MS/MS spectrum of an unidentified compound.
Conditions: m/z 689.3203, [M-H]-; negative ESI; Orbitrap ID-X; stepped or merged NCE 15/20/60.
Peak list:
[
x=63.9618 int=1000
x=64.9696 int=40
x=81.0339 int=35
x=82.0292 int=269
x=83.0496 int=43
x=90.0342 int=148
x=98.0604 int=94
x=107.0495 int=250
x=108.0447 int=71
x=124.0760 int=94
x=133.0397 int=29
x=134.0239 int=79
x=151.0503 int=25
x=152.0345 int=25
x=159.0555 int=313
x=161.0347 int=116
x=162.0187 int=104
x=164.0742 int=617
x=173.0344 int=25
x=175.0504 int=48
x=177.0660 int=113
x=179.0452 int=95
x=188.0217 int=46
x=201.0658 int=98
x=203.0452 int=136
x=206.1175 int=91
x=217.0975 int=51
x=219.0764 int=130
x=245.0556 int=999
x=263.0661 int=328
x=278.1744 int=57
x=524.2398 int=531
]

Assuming [M-H]-, subtracting the adduct gives 689.3203 + 1.0073 = 690.3276 Da for the neutral.
409 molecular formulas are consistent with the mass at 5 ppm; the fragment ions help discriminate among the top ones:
C36H44F2N8O2S 0.0 ppm, 100%
C32H49F3N4O7S +0.2 ppm, 95%
C38H50N4O4S2 +0.3 ppm, 91%
C34H50N4O9S -3.3 ppm, 100%
Coverage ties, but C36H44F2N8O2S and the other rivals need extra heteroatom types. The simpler C34H50N4O9S is right (-3.3 ppm; RDBE 12).
Main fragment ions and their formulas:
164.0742 C6H14NO2S-, loss of C28H35N3O7
64.9696 HO2S-, loss of C34H48N4O7
63.9618 O2S-, loss of C34H49N4O7
Fragment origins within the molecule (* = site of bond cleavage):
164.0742 *S(=O)(=O)CCN(CC)CC
So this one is Dalfopristin, C34H50N4O9S, with SMILES C1(=O)OC(C(C)C)C(C)C=CC(=O)NCC=CC(C)=CC(O)CC(=O)Cc2nc(co2)C(=O)N2CCC(S(=O)(=O)CCN(CC)CC)C12.
